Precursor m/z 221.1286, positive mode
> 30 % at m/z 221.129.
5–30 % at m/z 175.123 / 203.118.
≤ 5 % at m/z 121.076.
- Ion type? [M+H]+
- Possible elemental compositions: C12H16N2O2 (+0.7 ppm), C9H17FN2O3 (-4.5 ppm), C7H17ClN6 (+4.5 ppm)
- Composition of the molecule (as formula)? C12H16N2O2
- Annotated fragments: 203.118 C12H15N2O+, 175.123 C11H15N2+, 121.076 C7H9N2+
- Structure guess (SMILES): n1cc(C)ccc1N1CCC(C(=O)O)CC1
- Instrument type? Orbitrap ID-X
- Energy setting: NCE 20
